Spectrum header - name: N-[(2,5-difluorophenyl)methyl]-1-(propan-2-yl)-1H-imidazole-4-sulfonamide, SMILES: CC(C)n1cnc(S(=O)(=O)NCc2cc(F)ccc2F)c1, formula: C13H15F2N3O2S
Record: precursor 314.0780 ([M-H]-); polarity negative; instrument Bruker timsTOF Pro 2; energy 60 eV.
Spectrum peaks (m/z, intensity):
72.0005 ... 3 "C6-"
73.0082 ... 22 "C6H-"
93.0146 ... 100 "C6H2F-"
109.0770 ... 7 "C6H9N2-"
113.0207 ... 12 "C6H3F2-"
Collision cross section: 173.5
